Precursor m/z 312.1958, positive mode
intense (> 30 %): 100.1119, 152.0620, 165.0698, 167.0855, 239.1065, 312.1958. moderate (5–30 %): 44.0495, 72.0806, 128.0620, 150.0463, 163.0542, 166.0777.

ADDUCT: [M+H]+
FORMULA: C20H25NO2
CLASS: Benzenoids > Benzene and substituted derivatives > Diphenylmethanes
GROUPS: ester; tertiary amine; benzene ring
SMILES: CCN(CC)CCOC(=O)C(c1ccccc1)c1ccccc1
NAME: adiphenine
INSTRUMENT: Orbitrap ID-X, MSn scans merged into one pseudo-MS2
COLLISION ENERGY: stepped or merged NCE 20/30/40/60
